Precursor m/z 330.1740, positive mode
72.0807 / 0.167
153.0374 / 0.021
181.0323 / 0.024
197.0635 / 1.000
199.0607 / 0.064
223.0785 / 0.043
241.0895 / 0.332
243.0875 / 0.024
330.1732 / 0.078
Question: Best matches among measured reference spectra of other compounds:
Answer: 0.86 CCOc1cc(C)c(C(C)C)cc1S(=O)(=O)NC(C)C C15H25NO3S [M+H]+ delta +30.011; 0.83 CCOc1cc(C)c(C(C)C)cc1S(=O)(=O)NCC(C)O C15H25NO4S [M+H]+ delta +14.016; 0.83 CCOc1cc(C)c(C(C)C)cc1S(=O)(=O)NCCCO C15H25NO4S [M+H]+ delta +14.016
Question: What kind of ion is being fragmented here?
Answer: [M+H]+
Question: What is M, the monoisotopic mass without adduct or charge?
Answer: 329.1661
Question: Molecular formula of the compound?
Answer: C16H27NO4S
Question: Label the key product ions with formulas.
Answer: 241.0895 C12H17O3S+; 223.0785 C12H15O2S+; 197.0635 C10H13O2S+; 72.0807 C4H10N+
Question: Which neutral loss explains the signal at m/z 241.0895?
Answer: C4H11NO
Question: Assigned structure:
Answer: CCOc1cc(C)c(C(C)C)cc1S(=O)(=O)NC(CC)CO
Question: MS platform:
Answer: Bruker timsTOF Pro 2
Question: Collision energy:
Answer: 20 eV
Question: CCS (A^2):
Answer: 178.8
